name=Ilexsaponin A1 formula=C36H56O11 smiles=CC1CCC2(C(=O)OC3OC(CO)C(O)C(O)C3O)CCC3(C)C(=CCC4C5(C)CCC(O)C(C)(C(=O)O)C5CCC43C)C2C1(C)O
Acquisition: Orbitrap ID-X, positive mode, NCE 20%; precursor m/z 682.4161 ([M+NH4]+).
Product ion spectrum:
180.0865 (12), 201.1642 (8, C15H21+), 221.1533 (21, C14H21O2+), 393.3164 (10, C28H41O+), 421.3101 (52, C29H41O2+), 423.3256 (8, C29H43O2+), 439.3206 (41, C29H43O3+), 449.3044 (10, C30H41O3+), 457.3307 (30, C29H45O4+), 467.3154 (100, C30H43O4+), 485.3259 (40, C30H45O5+), 503.3359 (34, C30H47O6+)
